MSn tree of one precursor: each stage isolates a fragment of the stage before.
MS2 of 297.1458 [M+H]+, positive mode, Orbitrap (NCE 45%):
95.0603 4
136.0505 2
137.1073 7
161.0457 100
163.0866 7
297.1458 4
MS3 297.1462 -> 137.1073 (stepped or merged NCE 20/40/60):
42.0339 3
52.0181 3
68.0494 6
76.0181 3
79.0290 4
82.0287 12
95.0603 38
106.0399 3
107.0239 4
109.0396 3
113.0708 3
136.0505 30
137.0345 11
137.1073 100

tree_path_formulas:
C15H17N6O+ -(C7H4N4O)-> C8H13N2+
{"formula": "C15H16N6O", "smiles": "Cn1nc2c(c1C(=O)Nc1ccc3ncnn3c1)CCCC2"}
